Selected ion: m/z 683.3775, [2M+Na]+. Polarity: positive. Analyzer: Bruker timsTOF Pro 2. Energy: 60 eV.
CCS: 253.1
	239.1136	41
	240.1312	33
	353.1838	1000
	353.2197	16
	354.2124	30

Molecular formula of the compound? C19H26N2O3
